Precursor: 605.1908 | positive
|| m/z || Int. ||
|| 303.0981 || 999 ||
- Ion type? [2M+H]+
- Predicted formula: C15H14N2O5
- What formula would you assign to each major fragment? 303.0981 C15H15N2O5+
- Instrument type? Bruker timsTOF Pro 2
- Which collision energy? 20 eV
- CCS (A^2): 228.0
